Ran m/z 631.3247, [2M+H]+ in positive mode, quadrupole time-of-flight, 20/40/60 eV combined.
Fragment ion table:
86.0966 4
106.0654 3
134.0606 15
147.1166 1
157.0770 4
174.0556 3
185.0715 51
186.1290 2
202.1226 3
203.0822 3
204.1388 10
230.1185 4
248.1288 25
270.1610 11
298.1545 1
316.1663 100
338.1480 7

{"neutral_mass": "315.1583", "formula": "C17H21N3O3", "fragments": "316.1663 C17H22N3O3+, 270.1610 C16H20N3O+, 248.1288 C14H18NO3+, 230.1185 C14H16NO2+, 204.1388 C13H18NO+, 185.0715 C11H9N2O+, 134.0606 C8H8NO+, 86.0966 C5H12N+", "rdbe": "9", "smiles": "CCC(C)C(NC(=O)c1ccc(Cn2cccn2)cc1)C(=O)O"}
